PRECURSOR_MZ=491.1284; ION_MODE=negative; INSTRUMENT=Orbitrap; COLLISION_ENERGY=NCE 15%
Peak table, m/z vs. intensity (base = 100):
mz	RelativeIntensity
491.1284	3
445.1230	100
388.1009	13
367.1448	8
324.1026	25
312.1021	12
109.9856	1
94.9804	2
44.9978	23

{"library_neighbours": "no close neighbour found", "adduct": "[M+HCOO]-", "candidate_formulas": "C22H26ClF3O2S (+1.8 ppm), C22H23FN2O5S (-2.2 ppm), C15H23N6O8P (-2.9 ppm), C15H28FN2O8PS (+3.1 ppm); 148 CHNOPSFCl formulas within 5 ppm", "formula": "C22H23FN2O5S", "fragments": "445.1230 C22H22FN2O5S-, 367.1448 C21H20FN2O3-", "class": "Phenylpropanoids and polyketides > 2-arylbenzofuran flavonoids", "smiles": "C1(c2cc3c(C(=O)NC)c(-c4ccc(F)cc4)oc3cc2N(CCO)S(C)(=O)=O)CC1", "name": "Nesbuvir"}
